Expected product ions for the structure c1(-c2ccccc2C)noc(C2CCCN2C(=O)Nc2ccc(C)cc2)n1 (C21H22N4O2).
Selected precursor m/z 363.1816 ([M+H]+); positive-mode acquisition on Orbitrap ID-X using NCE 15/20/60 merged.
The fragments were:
**Major** 70.0648
**Moderate** 230.1289 / 116.0491 / 203.1177 / 159.0550 / 228.1132 / 134.0596 / 363.1809
**Minor** 231.1129
